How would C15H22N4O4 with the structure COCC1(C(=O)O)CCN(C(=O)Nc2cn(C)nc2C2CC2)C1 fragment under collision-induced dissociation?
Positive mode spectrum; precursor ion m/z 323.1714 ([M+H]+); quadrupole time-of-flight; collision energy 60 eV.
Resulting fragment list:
+++ (above 30% of base peak): 136.0510 [C6H6N3O+]. ++ (5-30%): 69.0454 [C3H5N2+] 80.0500 [C5H6N+] 82.0659 [C5H8N+] 83.0498 [C5H7O+] 92.0502 [C6H6N+] 95.0610 [C5H7N2+] 109.0767 [C6H9N2+] 110.0605 [C6H8NO+] 119.0606 [C7H7N2+] 120.0565 [C6H6N3+] 121.0665 122.0475 [C6H6N2O+] 149.0590 164.0820 [C8H10N3O+].
Collision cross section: 181.9
